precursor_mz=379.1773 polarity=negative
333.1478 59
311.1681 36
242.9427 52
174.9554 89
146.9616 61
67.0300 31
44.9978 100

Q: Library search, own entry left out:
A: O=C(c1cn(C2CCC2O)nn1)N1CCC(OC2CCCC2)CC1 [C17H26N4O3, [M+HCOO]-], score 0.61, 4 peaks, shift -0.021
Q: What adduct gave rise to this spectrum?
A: [M+HCOO]-
Q: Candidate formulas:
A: C10H20F2N10O (+0.4 ppm), C20H30S2 (+0.6 ppm), C20H22N4O (-0.8 ppm); 16 CHNOPSFCl formulas within 5 ppm
Q: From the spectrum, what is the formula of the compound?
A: C20H22N4O
Q: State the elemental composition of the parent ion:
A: C21H23N4O3-
Q: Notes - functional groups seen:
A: amide; benzene ring; pyridine
Q: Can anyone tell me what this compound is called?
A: N-propyl-N-(1,2,3,4-tetrahydronaphthalen-2-yl)-[1,2,4]triazolo[4,3-a]pyridine-6-carboxamide
Q: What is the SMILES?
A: CCCN(C(=O)c1ccc2nncn2c1)C1CCc2ccccc2C1
Q: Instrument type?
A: Orbitrap ID-X
Q: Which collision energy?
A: stepped or merged NCE 15/20/60
